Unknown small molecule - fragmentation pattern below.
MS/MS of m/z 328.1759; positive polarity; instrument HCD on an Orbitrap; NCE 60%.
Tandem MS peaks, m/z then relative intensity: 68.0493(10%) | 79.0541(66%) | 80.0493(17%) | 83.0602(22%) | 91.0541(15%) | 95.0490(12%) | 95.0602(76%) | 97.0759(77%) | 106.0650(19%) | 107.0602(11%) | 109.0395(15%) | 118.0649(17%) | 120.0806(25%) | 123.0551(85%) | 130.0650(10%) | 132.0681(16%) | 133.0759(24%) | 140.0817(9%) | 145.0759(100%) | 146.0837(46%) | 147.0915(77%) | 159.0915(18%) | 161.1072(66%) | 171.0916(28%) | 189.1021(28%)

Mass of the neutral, [M+H]+ basis: 328.1759 - 1.0073 = 327.1686 Da
The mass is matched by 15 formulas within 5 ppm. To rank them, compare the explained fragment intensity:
C17H21N5O2 -2.8 ppm, 100%
C12H22ClN9 -0.1 ppm, 83%
C15H20F3N5 +4.7 ppm, 83%
C12H21F4N5O +1.2 ppm, 40%
The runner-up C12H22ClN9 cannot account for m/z 140.0817, which C17H21N5O2 explains as C6H10N3O+.
We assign C17H21N5O2, which fits the MS/MS peaks best (-2.8 ppm; RDBE = 10).
Consistent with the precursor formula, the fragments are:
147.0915 C9H11N2+, loss of C8H11N3O2
145.0759 C9H9N2+, loss of C8H13N3O2
123.0551 C6H7N2O+, loss of C11H15N3O
97.0759 C5H9N2+, loss of C12H13N3O2
95.0602 C5H7N2+, loss of C12H15N3O2
Proposed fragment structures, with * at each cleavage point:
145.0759 *C1C2CCC1(c1ccnn1*)C2
123.0551 *CCc1cnc(=O)[nH]c1
Formula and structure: C17H21N5O2; Cn1nccc1C12CCC(C1)C2C(=O)NCCc1cnc(=O)[nH]c1
